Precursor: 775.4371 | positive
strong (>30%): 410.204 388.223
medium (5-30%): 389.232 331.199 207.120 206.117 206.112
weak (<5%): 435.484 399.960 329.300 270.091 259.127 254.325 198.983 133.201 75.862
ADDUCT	[2M+H]+
FORMULA	C21H29N3O4
SMILES	COc1cc2c(cc1OC)CN(CC(=O)N1CC(NC(=O)C3CCC3)C1)CC2
INSTRUMENT	Bruker timsTOF Pro 2
COLLISION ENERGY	20/40/60 eV combined
CCS	271.4
